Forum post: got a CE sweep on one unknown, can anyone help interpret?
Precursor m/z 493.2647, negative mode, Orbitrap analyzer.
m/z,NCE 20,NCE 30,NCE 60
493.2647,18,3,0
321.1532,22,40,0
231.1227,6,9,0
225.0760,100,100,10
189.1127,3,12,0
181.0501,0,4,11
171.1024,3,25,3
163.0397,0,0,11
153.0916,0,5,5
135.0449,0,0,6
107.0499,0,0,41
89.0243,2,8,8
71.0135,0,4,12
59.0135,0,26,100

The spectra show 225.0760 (C11H13O5-) as the strongest signal at low energy, with 59.0135 (C2H3O2-) taking its place at high energy.
Question: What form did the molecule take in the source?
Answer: [M-H]-
Question: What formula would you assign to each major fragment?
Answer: 225.0760 C11H13O5-, 189.1127 C9H17O4-, 181.0501 C9H9O4-, 171.1024 C9H15O3-, 163.0397 C9H7O3-, 107.0499 C7H7O-, 71.0135 C3H3O2-, 59.0135 C2H3O2-
Question: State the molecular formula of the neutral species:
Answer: C23H42O11
Question: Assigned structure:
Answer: C1(CO)OC(OC(CC(O)CC(=O)OC(CC(O)CC(=O)O)C(C)CC)C(C)CC)C(O)C1O
